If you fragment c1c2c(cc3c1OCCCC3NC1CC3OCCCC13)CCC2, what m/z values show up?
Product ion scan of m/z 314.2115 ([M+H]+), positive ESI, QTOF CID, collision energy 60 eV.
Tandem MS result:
91.0546, 31 = C7H7+
115.0547, 14 = C9H7+
116.0624, 14 = C9H8+
117.0704, 19 = C9H9+
119.0863, 6 = C9H11+
128.0620, 6 = C10H8+
129.0703, 16 = C10H9+
131.0495, 5 = C9H7O+
131.0860, 100 = C10H11+
141.0704, 14 = C11H9+
144.0575, 9 = C10H8O+
145.0647, 13 = C10H9O+
147.0808, 17 = C10H11O+
157.0654, 7 = C11H9O+
158.0732, 8 = C11H10O+
159.0812, 36 = C11H11O+
159.1172, 9 = C12H15+
171.0798, 5 = C12H11O+
172.0887, 11 = C12H12O+
187.1116, 16 = C13H15O+
Collision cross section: 178.0
